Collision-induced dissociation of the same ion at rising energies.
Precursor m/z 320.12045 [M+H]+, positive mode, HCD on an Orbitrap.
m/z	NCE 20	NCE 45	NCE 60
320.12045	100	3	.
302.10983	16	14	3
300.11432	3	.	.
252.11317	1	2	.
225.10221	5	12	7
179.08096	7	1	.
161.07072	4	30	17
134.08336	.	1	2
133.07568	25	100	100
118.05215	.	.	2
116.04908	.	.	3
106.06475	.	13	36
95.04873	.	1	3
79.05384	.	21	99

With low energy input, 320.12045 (C16H16F2N3O2+) is the prominent product ion; with high energy input, 133.07568 (C8H9N2+) is.
- Molecular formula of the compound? C16H15F2N3O2
- Structure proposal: O=C(Nc1cccc(OC(F)F)c1)c1ncnc2c1CCCC2
- Compound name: N-[3-(Difluoromethoxy)phenyl]-5,6,7,8-tetrahydroquinazoline-4-carboxamide
